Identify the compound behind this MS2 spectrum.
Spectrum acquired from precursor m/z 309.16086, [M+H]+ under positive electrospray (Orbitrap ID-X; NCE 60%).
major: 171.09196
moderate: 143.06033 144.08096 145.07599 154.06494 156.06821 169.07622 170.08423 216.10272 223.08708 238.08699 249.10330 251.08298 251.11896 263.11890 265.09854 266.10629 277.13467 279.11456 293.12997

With [M+H]+ as the ion type, we get M = 309.16086 - 1.0073 = 308.1536.
The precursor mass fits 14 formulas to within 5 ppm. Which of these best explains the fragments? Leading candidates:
C16H21FN2O3 -0.1 ppm, 80%
C12H20N8S +1.4 ppm, 81%
C10H22FN6O2P +3.2 ppm, 90%
C19H20N2O2 +3.6 ppm, 100%
C9H18F2N8O2 +4.9 ppm, 91%
With C19H20N2O2, the peak at m/z 279.11456 becomes C17H15N2O2+; with C9H18F2N8O2 it stays unassigned.
Going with C19H20N2O2 here - most fragments fit it, +3.6 ppm off, RDBE 11.
Interpreting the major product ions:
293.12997 C18H17N2O2+, loss of CH4
265.09854 C16H13N2O2+, loss of C3H8
251.11896 C16H15N2O+, loss of C3H6O
171.09196 C11H11N2+, loss of C8H10O2
169.07622 C11H9N2+, loss of C8H12O2
Pieces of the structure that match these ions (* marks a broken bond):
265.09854 *N=C(C(*)=Cc1ccc(OC)cc1OC)c1cccnc1
171.09196 *C=C1CCCN=C1c1cccnc1
169.07622 *C=C1CCCN=C1c1cccnc1
Answer: Gts-21; C19H20N2O2; COc1ccc(C=C2CCCN=C2c2cccnc2)c(OC)c1
